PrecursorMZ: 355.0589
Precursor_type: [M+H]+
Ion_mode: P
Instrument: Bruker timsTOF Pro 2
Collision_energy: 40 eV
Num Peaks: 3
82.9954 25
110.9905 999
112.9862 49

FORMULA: C15H15FN2O3S2
PRECURSOR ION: C15H16FN2O3S2+
FRAGMENTS: 112.9862 C5H2FS+, 110.9905 C5H3OS+
RDBE: 9
SMILES: O=C(c1cccs1)N1CCN(S(=O)(=O)c2ccc(F)cc2)CC1
